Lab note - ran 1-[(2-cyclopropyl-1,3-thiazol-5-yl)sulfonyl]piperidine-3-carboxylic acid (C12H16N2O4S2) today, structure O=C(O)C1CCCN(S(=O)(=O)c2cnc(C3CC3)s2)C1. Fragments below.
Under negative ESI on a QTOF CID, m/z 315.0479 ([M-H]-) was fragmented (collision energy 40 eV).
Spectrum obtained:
abundant, above 30% of base peak: m/z 124.022 [C6H6NS-],146.028 [C5H8NO2S-],187.984 [C6H6NO2S2-],202.996 [C6H7N2O2S2-],271.057 [C11H15N2O2S2-]
less abundant, 5-30%: m/z 64.969 [HO2S-],138.026
low abundance, below 5%: m/z 77.965 [NO2S-],82.065 [C5H8N-]
